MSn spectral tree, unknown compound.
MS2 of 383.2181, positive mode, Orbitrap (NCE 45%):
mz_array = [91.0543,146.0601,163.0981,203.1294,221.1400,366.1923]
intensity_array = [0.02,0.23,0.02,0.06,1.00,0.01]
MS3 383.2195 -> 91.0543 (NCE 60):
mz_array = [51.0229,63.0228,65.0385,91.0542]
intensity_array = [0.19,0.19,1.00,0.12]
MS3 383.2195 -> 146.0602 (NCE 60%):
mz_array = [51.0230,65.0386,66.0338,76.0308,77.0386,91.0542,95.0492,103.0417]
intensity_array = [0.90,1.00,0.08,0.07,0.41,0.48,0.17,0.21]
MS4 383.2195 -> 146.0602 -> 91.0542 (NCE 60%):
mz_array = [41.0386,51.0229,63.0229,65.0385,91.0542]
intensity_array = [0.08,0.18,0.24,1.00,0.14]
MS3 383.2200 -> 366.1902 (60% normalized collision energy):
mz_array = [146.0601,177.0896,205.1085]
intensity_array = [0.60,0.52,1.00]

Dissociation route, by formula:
C20H27N6O2+ -(C13H20N6O2)-> C7H7+
C20H27N6O2+ -(C11H19N5O)-> C9H8NO+ -(C2HNO)-> C7H7+
C20H27N6O2+ -(H3N)-> C20H24N5O2+
- Name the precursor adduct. [M+H]+
- Chemical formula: C20H26N6O2
- Identify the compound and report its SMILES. COc1ccc(CNCC2CC(O)CN2c2cc(N(C)C)ncn2)cc1C#N
